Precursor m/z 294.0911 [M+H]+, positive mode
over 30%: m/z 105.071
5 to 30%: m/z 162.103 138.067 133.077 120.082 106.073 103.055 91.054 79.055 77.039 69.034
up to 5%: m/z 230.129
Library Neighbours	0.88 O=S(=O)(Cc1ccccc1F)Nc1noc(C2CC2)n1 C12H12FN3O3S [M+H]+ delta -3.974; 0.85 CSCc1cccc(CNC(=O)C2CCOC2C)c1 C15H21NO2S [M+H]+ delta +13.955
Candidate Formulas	C21H11NO (-0.8 ppm), C13H15N3O3S (+1.4 ppm), C10H19ClF3NOS (+3.5 ppm), C14H8FN7 (+4.4 ppm); 43 CHNOPSFCl formulas within 10 ppm
Formula	C13H15N3O3S
Diagnostic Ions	91.054 = benzyl/tropylium, 77.039 = phenyl
Smiles	o1nc(NS(=O)(=O)Cc2cccc(C)c2)nc1C1CC1
Instrument	Bruker timsTOF Pro 2
Collision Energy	20/40/60 eV combined
Ccs	158.1
